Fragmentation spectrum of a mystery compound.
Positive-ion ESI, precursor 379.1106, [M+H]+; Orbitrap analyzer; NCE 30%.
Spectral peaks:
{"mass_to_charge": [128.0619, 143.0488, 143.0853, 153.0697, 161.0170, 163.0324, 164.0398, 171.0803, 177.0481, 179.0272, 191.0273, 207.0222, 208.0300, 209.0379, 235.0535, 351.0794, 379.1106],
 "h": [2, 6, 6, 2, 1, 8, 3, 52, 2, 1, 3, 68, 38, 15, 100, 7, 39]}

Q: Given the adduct [M+H]+, what is the neutral mass? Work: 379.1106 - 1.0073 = 378.1033 Da.
Tolerance 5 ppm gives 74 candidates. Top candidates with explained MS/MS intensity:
C13H14N8O6 -0.8 ppm, 100%
C16H19ClN6OS +1.0 ppm, 100%
C21H18N2O3S -1.3 ppm, 100%
C15H19N6O2PS +1.4 ppm, 100%
C16H18F4N2O2S +2.1 ppm, 100%
C21H18N2O3S and C13H14N8O6 tie on the fragments. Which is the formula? C21H18N2O3S (-1.3 ppm, RDBE 14).
Assigned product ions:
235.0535 C11H11N2O2S+, loss of C10H8O
209.0379 C9H9N2O2S+, loss of C12H10O
208.0300 C9H8N2O2S+, loss of C12H11O
207.0222 C9H7N2O2S+, loss of C12H12O
171.0803 C12H11O+, loss of C9H8N2O2S
163.0324 C8H7N2S+, loss of C13H12O3
143.0853 C11H11+, loss of C10H8N2O3S
143.0488 C10H7O+, loss of C11H12N2O2S
Spectrum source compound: O=C(O)Cn1c(SCCOc2cccc3ccccc23)nc2ccccc21, C21H18N2O3S.
